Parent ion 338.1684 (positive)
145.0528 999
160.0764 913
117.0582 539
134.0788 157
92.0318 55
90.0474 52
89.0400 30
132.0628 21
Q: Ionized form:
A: [M+H]+
Q: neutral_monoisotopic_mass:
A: 337.1602
Q: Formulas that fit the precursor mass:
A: C14H22F3N3O3 (-0.6 ppm), C17H21F2N3O2 (+2.8 ppm), C11H23N5O7 (+4.1 ppm), C23H19N3 (+9.6 ppm); 35 CHNOPSFCl formulas within 10 ppm
Q: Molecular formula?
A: C17H21F2N3O2
Q: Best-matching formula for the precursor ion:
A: C17H22F2N3O2+
Q: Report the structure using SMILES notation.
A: O(C)c1ccc2[nH]cc(CC(=O)NC3CCN(CC(F)F)C3)c2c1
Q: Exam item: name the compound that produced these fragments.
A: N-[1-(2,2-difluoroethyl)pyrrolidin-3-yl]-2-(5-methoxy-1H-indol-3-yl)acetamide
Q: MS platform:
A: Bruker timsTOF Pro 2
Q: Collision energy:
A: 60 eV
Q: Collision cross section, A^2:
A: 179.0
